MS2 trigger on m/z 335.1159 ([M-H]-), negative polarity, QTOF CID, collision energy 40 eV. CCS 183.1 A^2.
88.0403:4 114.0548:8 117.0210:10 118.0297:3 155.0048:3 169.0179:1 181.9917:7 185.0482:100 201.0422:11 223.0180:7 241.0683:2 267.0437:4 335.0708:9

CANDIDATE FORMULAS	C17H21ClN2O3 (-2.7 ppm), C10H17F5N4O3 (+3.3 ppm), C17H20O7 (+6.8 ppm), C15H26ClO4P (-7.6 ppm), C16H26Cl2O3 (-8.1 ppm); 65 CHNOPSFCl formulas within 10 ppm
FORMULA	C17H21ClN2O3
FRAGMENTS	114.0548 C5H8NO2-, 88.0403 C3H6NO2-
RDBE	8
SMILES	COCC(=O)NC1CN(C(=O)C2(Cc3ccccc3Cl)CC2)C1
